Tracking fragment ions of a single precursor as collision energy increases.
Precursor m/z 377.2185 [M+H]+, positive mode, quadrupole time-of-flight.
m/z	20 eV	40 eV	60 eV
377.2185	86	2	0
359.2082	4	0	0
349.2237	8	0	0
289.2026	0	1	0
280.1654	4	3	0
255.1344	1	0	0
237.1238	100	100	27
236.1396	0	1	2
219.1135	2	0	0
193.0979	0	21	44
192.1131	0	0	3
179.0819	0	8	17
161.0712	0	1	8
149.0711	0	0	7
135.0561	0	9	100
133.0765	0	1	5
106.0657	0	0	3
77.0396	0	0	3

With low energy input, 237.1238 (C12H17N2O3+) is the prominent product ion; with high energy input, 135.0561 (C7H7N2O+) is.
1. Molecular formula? C19H28N4O4
2. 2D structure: COCCn1nc(C(=O)N2CCN(C3CC3)C(=O)C2)c2c1C(C)OC(C)C2
